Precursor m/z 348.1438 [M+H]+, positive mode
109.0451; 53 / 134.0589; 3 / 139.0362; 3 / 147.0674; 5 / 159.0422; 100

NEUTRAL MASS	347.1358
FORMULA	C17H16F3N5
SMILES	C(#N)c1nccnc1N1CCN(C(c2ccccc2)C(F)(F)F)CC1
NAME	3-[4-(2,2,2-trifluoro-1-phenylethyl)piperazin-1-yl]pyrazine-2-carbonitrile
INSTRUMENT	Bruker timsTOF Pro 2
COLLISION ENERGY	40 eV
CCS	175.9
